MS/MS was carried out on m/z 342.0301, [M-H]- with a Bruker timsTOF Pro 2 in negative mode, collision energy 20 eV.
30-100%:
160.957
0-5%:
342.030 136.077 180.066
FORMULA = C15H15Cl2NO4
FRAGMENTS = 180.066 C9H10NO3-; 160.957 C6H3Cl2O-; 136.077 C8H10NO-
RDBE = 8
SMILES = O=C(O)C1(C(=O)N2CCC(Oc3ccc(Cl)c(Cl)c3)C2)CC1
